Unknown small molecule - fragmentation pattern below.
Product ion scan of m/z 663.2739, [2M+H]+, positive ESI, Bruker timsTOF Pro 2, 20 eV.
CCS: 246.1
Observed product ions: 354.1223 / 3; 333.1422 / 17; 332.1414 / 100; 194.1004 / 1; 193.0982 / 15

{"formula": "C17H18FN3O3", "smiles": "CC(Nc1cccc(NC(=O)CO)c1)C(=O)Nc1cccc(F)c1"}
